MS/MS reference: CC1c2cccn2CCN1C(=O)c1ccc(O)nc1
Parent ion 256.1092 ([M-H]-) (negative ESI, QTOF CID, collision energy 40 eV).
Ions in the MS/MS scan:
93.0219 100 C5H3NO-
94.0302 36 C5H4NO-
121.0173 51 C6H3NO2-
149.0331 3
163.0508 4 C8H7N2O2-
256.1099 10 C14H14N3O2-
